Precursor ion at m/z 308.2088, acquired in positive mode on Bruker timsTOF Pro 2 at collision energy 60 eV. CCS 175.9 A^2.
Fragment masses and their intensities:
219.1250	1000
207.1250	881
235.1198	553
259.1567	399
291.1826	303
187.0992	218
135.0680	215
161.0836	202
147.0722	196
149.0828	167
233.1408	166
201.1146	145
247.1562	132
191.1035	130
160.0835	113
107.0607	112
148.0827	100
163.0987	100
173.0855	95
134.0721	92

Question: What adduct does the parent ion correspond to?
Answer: [M+H]+
Question: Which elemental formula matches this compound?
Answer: C15H25N5O2
Question: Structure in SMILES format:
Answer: COC1CC(CN)N(c2cc(N3CCCOCC3)ncn2)C1
